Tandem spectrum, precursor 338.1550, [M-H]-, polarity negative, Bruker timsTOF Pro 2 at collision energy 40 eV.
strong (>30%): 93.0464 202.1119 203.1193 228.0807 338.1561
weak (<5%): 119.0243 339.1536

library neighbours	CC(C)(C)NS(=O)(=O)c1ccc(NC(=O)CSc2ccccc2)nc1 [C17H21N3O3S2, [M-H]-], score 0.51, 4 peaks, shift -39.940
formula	C16H25N3O3S
fragments	228.0807 C9H14N3O2S-, 203.1193 C12H15N2O-, 202.1119 C12H14N2O-, 119.0243 C6H3N2O-, 93.0464 C5H5N2-
rdbe	6
groups	amide, sulfonamide, pyridine
smiles	CC(C)(C)NS(=O)(=O)c1ccc(NC(=O)C2CCCCC2)nc1
